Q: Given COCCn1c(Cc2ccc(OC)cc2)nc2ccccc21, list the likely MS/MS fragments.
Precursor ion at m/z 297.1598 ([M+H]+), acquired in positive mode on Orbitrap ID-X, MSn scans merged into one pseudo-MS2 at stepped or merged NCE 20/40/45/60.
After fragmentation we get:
strong (>30%): 131.0603 297.1597
medium (5-30%): 59.0489 78.0464 95.0491 104.0494 121.0647 145.0759 159.0916 189.1022 239.1179
weak (<5%): 51.0229
